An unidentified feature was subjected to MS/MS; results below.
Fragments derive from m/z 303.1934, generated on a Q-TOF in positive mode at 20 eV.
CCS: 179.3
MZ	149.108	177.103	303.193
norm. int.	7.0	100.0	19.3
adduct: [M+H]+
formula: C15H22N6O
smiles: CCCn1ncc(C(=O)NCc2nnc(C)n2C)c1C1CC1
